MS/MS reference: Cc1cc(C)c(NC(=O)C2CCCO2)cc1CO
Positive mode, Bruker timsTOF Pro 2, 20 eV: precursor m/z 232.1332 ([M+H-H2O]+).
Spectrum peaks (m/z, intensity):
71.050=165 = C4H7O+
134.097=1000 = C9H12N+
176.108=243 = C11H14NO+
184.113=87 = C13H14N+
189.117=170 = C12H15NO+
204.139=484 = C13H18NO+
214.123=257 = C14H16NO+
232.134=259 = C14H18NO2+
